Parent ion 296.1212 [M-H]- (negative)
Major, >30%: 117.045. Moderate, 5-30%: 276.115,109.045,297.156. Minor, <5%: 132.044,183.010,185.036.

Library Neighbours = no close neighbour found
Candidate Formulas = C17H16FN3O (+2.5 ppm), C12H16F5N3 (+6.9 ppm), C12H25ClNO3P (+8.1 ppm); 26 CHNOPSFCl formulas within 10 ppm
Formula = C17H16FN3O
Precursor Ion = C17H15FN3O-
Neutral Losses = FH (hydrogen fluoride) to 276.115
Rdbe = 11
Smiles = O=C(Cc1ccccc1F)NCCn1cnc2ccccc21
Instrument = Bruker timsTOF Pro 2
Collision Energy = stepped 20/40/60 eV
Ccs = 182.7
